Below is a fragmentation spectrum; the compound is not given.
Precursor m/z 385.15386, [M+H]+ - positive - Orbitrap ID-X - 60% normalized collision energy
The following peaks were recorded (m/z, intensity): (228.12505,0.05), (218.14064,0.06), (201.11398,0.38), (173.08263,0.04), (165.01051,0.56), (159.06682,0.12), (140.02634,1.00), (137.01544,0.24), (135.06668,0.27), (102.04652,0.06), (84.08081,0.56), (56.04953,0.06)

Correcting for [M+H]+, the parent compound comes out at 385.15386 - 1.0073 = 384.1466 Da.
Formula: C19H21ClN6O, +0.1 ppm, RDBE 12 (one of 57 candidates at 5 ppm).
Fragment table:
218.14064 C11H16N5+, loss of C8H6ClNO
201.11398 C11H13N4+, loss of C8H9ClN2O
159.06682 C8H7N4+, loss of C11H15ClN2O
140.02634 C7H7ClN+, loss of C12H15N5O
135.06668 C6H7N4+, loss of C13H15ClN2O
84.08081 C5H10N+, loss of C14H12ClN5O; tetrahydropyridinium (piperidine type)
56.04953 C3H6N+, loss of C16H16ClN5O
Here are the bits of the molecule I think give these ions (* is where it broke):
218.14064 *NC1CCCN(c2ncnc3[nH]ccc23)C1
201.11398 *C1CCCN(c2ncnc3[nH]ccc23)C1
140.02634 *CNc1cccc(Cl)c1
135.06668 *N(*)c1ncnc2[nH]ccc12
Answer: BTK IN-1; C19H21ClN6O; O=C(CNc1cccc(Cl)c1)NC1CCCN(c2ncnc3[nH]ccc23)C1
